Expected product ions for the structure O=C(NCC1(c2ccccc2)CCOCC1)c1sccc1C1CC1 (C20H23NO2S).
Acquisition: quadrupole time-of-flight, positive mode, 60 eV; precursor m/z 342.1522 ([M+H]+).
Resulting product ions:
[77.039,23] [C6H5+]|[79.055,47] [C6H7+]|[91.055,20] [C7H7+]|[97.011,8] [C5H5S+]|[105.071,2] [C8H9+]|[115.055,3] [C9H7+]|[123.027,100] [C7H7S+]|[128.063,4] [C10H8+]|[129.070,6] [C10H9+]|[151.022,9] [C8H7OS+].
